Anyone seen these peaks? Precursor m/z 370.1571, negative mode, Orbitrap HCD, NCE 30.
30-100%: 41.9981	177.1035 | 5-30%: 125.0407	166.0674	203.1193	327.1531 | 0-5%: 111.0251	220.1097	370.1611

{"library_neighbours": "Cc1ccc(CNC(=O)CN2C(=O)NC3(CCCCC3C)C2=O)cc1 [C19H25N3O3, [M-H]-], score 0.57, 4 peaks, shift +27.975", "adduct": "[M-H]-", "neutral_mass": "371.1645", "formula": "C20H22FN3O3", "precursor_ion": "C20H21FN3O3-", "fragments": "203.1193 C12H15N2O-, 177.1035 C10H13N2O-, 166.0674 C9H9FNO-, 125.0407 C7H6FO-, 41.9981 CNO-", "diagnostic_ions": "41.9981 = cyanate", "name": "N-(4-{[(6-fluoro-3,4-dihydro-2H-1-benzopyran-3-yl)carbamoyl]amino}-2,6-dimethylphenyl)acetamide", "smiles": "CC(=O)Nc1c(C)cc(NC(=O)NC2COc3ccc(F)cc3C2)cc1C"}
